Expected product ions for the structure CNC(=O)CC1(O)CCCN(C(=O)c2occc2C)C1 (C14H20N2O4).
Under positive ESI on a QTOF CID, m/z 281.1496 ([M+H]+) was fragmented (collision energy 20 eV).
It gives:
81.070[2] [C6H9+];
96.081[3] [C6H10N+];
109.029[34] [C6H5O2+];
126.092[6] [C7H12NO+];
137.108[11] [C8H13N2+];
138.056[2] [C7H8NO2+];
138.092[19] [C8H12NO+];
155.119[10] [C8H15N2O+];
156.102[3] [C8H14NO2+];
181.098[27] [C9H13N2O2+];
199.108[10] [C9H15N2O3+];
204.103[9] [C12H14NO2+];
232.097[15] [C13H14NO3+];
245.129[8] [C14H17N2O2+];
263.140[100] [C14H19N2O3+];
281.150[26] [C14H21N2O4+]
Ion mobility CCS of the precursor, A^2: 160.2
